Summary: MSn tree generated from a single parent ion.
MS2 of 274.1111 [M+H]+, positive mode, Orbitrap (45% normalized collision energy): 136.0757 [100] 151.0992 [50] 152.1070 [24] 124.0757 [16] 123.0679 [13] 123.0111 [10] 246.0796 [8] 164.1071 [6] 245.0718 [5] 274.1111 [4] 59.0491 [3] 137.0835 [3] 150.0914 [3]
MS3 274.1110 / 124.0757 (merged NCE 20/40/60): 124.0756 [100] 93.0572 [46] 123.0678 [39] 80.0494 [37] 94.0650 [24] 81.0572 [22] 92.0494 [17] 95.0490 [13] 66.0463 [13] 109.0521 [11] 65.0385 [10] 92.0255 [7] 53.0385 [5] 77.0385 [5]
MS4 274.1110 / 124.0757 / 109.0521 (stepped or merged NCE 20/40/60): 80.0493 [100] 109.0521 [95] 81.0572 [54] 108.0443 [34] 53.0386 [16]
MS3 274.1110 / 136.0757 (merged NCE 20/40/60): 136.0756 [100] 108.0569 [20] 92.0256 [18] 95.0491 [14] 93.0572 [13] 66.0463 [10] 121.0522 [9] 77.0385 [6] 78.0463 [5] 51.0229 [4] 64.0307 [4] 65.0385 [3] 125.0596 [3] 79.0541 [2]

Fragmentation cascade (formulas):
C12H20NO4S+, minus C5H10O3S gives C7H10NO+, minus CH3 gives C6H7NO+
C12H20NO4S+, minus C4H10O3S gives C8H10NO+
1. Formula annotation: C12H19NO4S
2. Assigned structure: CCN(CCCS(=O)(=O)O)c1cccc(OC)c1
